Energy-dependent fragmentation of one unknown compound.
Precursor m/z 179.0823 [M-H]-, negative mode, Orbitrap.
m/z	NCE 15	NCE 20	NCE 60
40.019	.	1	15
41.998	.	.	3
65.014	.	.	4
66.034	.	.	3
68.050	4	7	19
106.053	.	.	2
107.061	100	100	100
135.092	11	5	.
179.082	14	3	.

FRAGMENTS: 135.092 C8H11N2-, 107.061 C6H7N2-
FORMULA: C9H12N2O2
SMILES: CCn1nc(C2CC2)cc1C(=O)O
